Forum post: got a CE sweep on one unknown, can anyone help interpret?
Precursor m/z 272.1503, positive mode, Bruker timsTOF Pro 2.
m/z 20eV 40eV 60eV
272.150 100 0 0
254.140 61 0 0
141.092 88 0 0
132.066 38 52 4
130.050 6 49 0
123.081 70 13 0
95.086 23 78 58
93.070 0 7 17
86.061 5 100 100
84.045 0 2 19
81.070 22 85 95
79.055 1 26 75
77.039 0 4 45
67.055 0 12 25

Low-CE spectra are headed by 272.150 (C13H22NO5+); high-CE spectra are headed by 86.061 (C4H8NO+).
So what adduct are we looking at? [M+H]+. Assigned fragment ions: 254.140 C13H20NO4+; 141.092 C8H13O2+; 132.066 C5H10NO3+; 130.050 C5H8NO3+; 123.081 C8H11O+; 95.086 C7H11+; 93.070 C7H9+; 86.061 C4H8NO+. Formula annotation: C13H21NO5. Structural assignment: CC1CCC(CCC(=O)N2CCOC(C(=O)O)C2)O1. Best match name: 4-[3-(5-methyloxolan-2-yl)propanoyl]morpholine-2-carboxylic acid.
